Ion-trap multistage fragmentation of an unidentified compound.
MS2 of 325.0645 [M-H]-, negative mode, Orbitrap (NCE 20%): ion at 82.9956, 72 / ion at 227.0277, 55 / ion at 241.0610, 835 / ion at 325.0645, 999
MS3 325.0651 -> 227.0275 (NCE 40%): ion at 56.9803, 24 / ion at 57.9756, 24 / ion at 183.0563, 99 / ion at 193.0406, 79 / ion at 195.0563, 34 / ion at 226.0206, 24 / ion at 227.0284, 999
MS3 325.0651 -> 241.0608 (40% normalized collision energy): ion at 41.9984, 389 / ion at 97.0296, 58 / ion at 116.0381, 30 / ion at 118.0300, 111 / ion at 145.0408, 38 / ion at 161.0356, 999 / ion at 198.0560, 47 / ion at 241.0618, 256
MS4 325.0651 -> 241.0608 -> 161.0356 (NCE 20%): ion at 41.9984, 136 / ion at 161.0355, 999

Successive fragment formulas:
C17H13N2O3S- -(C5H6O2)-> C12H7N2OS-
C17H13N2O3S- -(C4H4S)-> C13H9N2O3- -(C5H4O)-> C8H5N2O2-
Q: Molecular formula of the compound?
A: C17H14N2O3S
Q: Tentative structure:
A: O=C(Nc1ccccc1C(=O)NCc1ccco1)c1cccs1
Q: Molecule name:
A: N-(2-{[(2-furylmethyl)amino]carbonyl}phenyl)-2-thiophenecarboxamide
